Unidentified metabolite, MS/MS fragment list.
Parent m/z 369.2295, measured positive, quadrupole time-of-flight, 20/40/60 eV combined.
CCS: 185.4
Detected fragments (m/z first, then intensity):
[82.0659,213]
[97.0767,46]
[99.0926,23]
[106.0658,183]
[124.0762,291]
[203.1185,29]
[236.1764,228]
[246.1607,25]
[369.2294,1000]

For [M+H]+ the neutral molecule weighs 369.2295 - 1.0073 = 368.2222.
Formula: C21H28N4O2, +2.7 ppm, RDBE 10 (one of 38 candidates at 10 ppm).
Here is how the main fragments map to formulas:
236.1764 C13H22N3O+, loss of C8H7NO
124.0762 C7H10NO+, loss of C14H19N3O
106.0658 C7H8N+, loss of C14H21N3O2
97.0767 C5H9N2+, loss of C16H20N2O2
82.0659 C5H8N+, loss of C16H21N3O2
Likely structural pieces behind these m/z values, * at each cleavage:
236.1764 *CC(*)N1CCN(CCc2c(C)noc2C)CC1
124.0762 *CCc1c(C)noc1C
106.0658 *CN(*)c1ccccc1
97.0767 *CN1CCN(*)CC1
Everything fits Cc1noc(C)c1CCN1CCN(C2CCN(c3ccccc3)C2=O)CC1, a C21H28N4O2 molecule.
